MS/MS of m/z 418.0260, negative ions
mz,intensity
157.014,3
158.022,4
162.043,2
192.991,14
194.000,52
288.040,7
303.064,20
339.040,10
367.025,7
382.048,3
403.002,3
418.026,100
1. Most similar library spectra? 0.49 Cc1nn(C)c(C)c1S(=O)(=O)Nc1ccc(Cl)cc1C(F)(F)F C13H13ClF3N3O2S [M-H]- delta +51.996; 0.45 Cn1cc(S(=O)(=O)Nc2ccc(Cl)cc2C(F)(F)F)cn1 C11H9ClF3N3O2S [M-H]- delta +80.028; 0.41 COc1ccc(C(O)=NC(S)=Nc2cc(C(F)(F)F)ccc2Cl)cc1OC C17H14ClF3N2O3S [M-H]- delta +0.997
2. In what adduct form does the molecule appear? [M-H]-
3. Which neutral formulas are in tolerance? C25H7F2N3S (+1.0 ppm), C10H16Cl2FN7O4S (-3.1 ppm), C16H13ClF3N3O3S (+3.5 ppm), C22H5F4N3O2 (+3.5 ppm); 273 CHNOPSFCl formulas within 10 ppm
4. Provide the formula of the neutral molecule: C16H13ClF3N3O3S
5. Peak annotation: 403.002 C15H9ClF3N3O3S-; 367.025 C15H8F3N3O3S-; 194.000 C7H4ClF3N-; 158.022 C7H3F3N-
6. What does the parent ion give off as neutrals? CH3 (a methyl radical) to 403.002
7. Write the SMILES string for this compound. c1cc(Cl)c(NS(=O)(=O)c2ccc3c(c2)n(C)c(=O)n3C)cc1C(F)(F)F
8. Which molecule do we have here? N-[2-chloro-5-(trifluoromethyl)phenyl]-1,3-dimethyl-2-oxo-2,3-dihydro-1H-1,3-benzodiazole-5-sulfonamide
9. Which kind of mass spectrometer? Bruker timsTOF Pro 2
10. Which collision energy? 40 eV
11. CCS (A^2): 188.2
